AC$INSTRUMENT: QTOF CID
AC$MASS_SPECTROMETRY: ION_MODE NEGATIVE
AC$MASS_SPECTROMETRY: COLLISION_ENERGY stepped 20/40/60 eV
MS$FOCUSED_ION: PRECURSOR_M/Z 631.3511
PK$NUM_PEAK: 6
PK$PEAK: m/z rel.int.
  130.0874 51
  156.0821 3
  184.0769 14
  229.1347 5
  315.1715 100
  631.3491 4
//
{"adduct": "[2M-H]-", "neutral_mass": "316.1787", "formula": "C18H24N2O3", "fragments": "315.1715 C18H23N2O3-, 229.1347 C14H17N2O-, 184.0769 C12H10NO-, 156.0821 C11H10N-, 130.0874 C6H12NO2-", "smiles": "CCc1cccc2c(CC(=O)N(CC)CC(C)C(=O)O)c[nH]c12"}
